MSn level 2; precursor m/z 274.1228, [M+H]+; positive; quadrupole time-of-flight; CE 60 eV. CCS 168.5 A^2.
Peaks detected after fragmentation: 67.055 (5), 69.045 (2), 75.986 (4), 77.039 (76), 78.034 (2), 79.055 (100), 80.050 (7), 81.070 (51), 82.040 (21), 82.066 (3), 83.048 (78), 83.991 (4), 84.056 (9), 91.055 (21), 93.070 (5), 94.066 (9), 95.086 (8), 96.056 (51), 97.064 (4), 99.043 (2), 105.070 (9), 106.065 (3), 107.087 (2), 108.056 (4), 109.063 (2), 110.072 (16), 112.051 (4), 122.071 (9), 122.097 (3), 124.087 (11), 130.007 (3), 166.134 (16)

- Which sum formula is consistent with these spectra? C11H19N3O3S
- Deduced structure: O=S(=O)(CCO)c1nc(CCC2CCCC2)n[nH]1
